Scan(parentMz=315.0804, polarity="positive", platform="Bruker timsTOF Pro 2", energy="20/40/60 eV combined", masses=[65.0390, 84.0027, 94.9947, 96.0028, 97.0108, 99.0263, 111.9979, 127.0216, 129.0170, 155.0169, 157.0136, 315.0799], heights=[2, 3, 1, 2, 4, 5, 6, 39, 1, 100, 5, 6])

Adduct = [M+H]+
Formula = C16H14N2O3S
Smiles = COC(=O)c1ccc(Cn2cnc3c(C)cccc3c2=O)s1
